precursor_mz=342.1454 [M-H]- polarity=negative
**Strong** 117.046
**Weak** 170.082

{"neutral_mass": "343.1532", "formula": "C18H21N3O4", "rdbe": "10", "groups": "carboxylic acid, amide, benzene ring, pyrrolidine, imidazole", "smiles": "CC(C(=O)N1CC2COCCC2(C(=O)O)C1)n1cnc2ccccc21", "instrument": "Bruker timsTOF Pro 2", "collision_energy": "60 eV", "ccs": "186.4"}
